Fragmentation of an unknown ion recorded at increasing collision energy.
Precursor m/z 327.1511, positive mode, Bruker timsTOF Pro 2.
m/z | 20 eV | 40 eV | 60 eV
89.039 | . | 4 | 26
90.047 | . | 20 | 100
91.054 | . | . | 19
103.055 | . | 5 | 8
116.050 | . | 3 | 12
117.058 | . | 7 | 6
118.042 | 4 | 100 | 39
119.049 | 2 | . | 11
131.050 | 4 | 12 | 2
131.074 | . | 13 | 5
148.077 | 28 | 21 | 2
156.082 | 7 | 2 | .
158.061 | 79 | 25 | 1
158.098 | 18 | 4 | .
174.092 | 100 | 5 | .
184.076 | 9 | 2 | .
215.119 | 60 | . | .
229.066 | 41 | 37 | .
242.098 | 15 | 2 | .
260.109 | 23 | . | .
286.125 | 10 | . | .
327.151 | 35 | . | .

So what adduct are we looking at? [M+H]+. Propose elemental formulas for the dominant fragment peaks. 260.109 C15H15FNO2+; 242.098 C15H13FNO+; 229.066 C14H10FO2+; 89.039 C7H5+. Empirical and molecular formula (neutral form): C19H19FN2O2. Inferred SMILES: CC(CC#N)N(C)C(=O)c1cccc(COc2cccc(F)c2)c1.
